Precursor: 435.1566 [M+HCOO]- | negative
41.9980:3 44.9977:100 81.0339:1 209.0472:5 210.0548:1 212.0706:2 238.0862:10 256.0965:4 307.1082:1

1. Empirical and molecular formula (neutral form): C23H22N2O4
2. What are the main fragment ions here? 238.0862 C15H12NO2-
3. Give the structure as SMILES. c1coc(CC(C)NC(=O)c2ccc3c(c2)N(CC)C(=O)c2ccccc2O3)c1
4. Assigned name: 10-ETHYL-N-[1-(2-FURYL)-2-PROPANYL]-11-OXO-10,11-DIHYDRODIBENZO[B,F][1,4]OXAZEPINE-8-CARBOXAMIDE
5. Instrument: Orbitrap ID-X
6. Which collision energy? NCE 60
